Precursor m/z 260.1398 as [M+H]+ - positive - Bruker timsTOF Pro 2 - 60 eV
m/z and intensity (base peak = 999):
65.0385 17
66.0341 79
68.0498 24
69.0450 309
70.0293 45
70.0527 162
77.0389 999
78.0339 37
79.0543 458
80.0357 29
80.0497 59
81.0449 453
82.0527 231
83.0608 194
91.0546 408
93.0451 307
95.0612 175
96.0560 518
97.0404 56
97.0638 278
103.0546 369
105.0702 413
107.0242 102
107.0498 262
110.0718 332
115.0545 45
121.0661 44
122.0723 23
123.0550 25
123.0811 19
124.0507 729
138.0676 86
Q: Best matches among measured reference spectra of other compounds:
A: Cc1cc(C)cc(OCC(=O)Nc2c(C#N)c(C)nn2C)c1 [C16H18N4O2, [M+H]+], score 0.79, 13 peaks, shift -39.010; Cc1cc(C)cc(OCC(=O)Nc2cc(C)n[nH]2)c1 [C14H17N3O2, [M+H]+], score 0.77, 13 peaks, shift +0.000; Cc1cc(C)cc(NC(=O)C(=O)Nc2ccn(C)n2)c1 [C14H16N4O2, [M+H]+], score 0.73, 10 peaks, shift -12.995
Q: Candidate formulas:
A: C6H19ClFN7O (+0.6 ppm), C14H17N3O2 (+1.7 ppm), C11H18FN3O3 (-2.7 ppm), C13H22ClNO2 (-5.3 ppm), C9H17F4N3O (+6.7 ppm); 12 CHNOPSFCl formulas within 10 ppm
Q: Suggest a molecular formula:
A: C14H17N3O2
Q: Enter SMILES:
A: Cc1cc(C)cc(OCC(=O)Nc2c[nH]nc2C)c1
